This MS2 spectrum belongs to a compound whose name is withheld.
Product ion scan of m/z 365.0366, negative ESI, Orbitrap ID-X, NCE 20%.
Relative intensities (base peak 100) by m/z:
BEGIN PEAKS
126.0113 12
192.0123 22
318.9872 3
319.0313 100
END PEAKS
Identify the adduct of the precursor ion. [M+HCOO]-. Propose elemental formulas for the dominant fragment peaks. 319.0313 C15H12ClN2O2S-; 192.0123 C9H6NO2S-; 126.0113 C6H5ClN-. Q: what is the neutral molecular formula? C15H13ClN2O2S. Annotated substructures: aniline nitrogen, benzene ring, aryl chloride. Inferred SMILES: S=C(NCc1ccc2c(c1)OCO2)Nc1ccc(Cl)cc1.
